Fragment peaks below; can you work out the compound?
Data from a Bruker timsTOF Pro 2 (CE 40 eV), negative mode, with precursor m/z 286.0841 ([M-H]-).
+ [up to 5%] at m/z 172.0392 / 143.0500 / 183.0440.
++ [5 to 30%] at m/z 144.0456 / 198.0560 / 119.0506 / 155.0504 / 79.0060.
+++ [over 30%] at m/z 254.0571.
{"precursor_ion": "C14H12N3O4-", "fragments": "254.0571 C13H8N3O3-; 144.0456 C9H6NO-; 119.0506 C8H7O-; 79.0060 C4HNO-", "formula": "C14H13N3O4", "smiles": "COC(=O)c1n[nH]cc1NC(=O)c1ccc2c(c1)CCO2"}
